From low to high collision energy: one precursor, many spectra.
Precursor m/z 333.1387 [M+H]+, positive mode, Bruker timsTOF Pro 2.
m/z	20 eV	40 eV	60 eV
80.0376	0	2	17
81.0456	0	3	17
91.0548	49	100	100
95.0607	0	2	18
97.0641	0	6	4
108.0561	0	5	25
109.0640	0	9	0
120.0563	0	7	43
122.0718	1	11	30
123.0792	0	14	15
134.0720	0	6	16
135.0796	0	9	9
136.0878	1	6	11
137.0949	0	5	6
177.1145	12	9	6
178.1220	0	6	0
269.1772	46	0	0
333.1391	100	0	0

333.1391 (C16H21N4O2S+) dominates at low energy and 91.0548 (C7H7+) at high energy.
1. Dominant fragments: 177.1145 C9H13N4+; 136.0878 C7H10N3+; 134.0720 C7H8N3+; 122.0718 C6H8N3+; 120.0563 C6H6N3+; 108.0561 C5H6N3+; 95.0607 C5H7N2+; 91.0548 C7H7+
2. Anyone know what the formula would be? C16H20N4O2S
3. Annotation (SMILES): c1nccnc1N1CCN(S(=O)(=O)Cc2ccccc2)CC1C
4. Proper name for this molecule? 2-(2-methyl-4-phenylmethanesulfonylpiperazin-1-yl)pyrazine
